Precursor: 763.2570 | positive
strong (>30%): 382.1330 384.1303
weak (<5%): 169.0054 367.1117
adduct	[2M+H]+
formula	C21H20ClN3O2
smiles	O=C(Nc1ccc(-c2cn3c(n2)CCCC3)cc1)c1ccc(Cl)cc1OC
instrument	Bruker timsTOF Pro 2
collision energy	60 eV
ccs	285.2
